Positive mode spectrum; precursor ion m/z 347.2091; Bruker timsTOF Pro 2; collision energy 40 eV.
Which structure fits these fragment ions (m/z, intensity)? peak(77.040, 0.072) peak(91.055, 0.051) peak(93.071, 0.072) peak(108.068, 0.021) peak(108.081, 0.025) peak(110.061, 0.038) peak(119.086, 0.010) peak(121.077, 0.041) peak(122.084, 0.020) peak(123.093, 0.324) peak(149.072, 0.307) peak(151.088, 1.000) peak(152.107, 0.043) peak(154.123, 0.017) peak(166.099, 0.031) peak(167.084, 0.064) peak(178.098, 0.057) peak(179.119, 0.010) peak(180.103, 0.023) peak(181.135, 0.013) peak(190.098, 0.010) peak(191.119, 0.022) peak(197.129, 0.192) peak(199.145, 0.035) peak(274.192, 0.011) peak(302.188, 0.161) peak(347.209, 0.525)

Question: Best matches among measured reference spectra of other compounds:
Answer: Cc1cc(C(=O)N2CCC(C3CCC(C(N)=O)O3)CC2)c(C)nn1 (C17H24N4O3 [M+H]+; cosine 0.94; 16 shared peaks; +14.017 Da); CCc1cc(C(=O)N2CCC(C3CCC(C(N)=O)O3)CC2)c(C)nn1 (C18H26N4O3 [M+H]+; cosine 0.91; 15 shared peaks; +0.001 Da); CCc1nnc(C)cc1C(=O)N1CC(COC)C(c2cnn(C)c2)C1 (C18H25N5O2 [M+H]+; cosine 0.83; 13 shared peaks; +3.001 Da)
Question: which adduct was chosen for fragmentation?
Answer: [M+H]+
Question: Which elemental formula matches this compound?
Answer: C18H26N4O3
Question: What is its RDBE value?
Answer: 8
Question: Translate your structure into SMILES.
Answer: CCc1nnc(C)cc1C(=O)N1CCC(C2CCC(C(N)=O)O2)CC1
Question: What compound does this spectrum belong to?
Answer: (2R,5S)-5-[1-(3-ethyl-6-methylpyridazine-4-carbonyl)piperidin-4-yl]oxolane-2-carboxamide
